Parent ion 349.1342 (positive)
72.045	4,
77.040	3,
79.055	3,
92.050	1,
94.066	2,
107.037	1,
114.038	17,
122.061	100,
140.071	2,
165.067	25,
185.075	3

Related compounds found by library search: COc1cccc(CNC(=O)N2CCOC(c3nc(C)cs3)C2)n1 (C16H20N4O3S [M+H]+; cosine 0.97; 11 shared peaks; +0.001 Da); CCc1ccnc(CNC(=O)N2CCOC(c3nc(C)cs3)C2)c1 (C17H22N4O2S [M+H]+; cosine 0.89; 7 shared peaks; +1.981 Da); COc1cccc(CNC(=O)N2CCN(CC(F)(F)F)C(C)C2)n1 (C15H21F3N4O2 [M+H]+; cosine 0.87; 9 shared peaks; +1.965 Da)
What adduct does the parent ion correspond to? [M+K]+
Elemental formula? C16H26N2O2S
Peak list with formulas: 122.061 C7H8NO+, 114.038 C5H8NS+, 79.055 C6H7+, 77.040 C6H5+, 72.045 C3H6NO+
Sum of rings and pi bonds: 5
Molecular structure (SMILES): Cc1sc(CC(=O)NC2CCC(CO)CC2)nc1C(C)C
What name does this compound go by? 2-[5-methyl-4-(propan-2-yl)-1,3-thiazol-2-yl]-N-[(1r,4r)-4-(hydroxymethyl)cyclohexyl]acetamide
Instrument: Bruker timsTOF Pro 2
Which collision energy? 40 eV
CCS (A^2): 175.6
